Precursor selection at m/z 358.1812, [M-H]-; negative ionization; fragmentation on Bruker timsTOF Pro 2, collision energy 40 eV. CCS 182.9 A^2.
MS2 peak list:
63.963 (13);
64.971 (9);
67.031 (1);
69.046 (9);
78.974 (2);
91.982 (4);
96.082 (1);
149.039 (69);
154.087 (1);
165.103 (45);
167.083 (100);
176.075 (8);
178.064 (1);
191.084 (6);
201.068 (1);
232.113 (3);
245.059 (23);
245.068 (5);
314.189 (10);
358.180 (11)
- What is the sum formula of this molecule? C16H29N3O4S
- Can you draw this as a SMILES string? CN(C1CCCCC1)S(=O)(=O)N1CCN(CC2(C(=O)O)CC2)CC1
